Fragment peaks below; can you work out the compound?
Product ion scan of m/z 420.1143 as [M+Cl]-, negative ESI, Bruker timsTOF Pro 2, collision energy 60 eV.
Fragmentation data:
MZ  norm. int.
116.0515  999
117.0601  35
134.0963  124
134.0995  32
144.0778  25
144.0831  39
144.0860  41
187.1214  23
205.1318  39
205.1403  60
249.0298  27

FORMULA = C20H23N3O3S
SMILES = Cc1cc(C)c(NC(=O)CN(C)S(=O)(=O)Cc2ccc(C#N)cc2)c(C)c1
